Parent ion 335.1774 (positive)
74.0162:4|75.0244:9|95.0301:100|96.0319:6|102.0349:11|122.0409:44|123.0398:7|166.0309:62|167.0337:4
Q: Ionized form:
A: [M+H]+
Q: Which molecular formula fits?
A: C18H23FN2O3
Q: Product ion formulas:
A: 166.0309 C8H5FNO2+, 122.0409 C7H5FN+
Q: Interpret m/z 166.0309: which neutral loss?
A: C10H19NO
Q: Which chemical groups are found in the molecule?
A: amide, benzene ring, aryl fluoride
Q: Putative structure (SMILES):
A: CC(C)N(C(=O)Cn1c(=O)oc2ccc(F)cc21)C1CCCCC1
Q: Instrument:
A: Bruker timsTOF Pro 2
Q: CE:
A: 60 eV
Q: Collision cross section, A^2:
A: 176.7
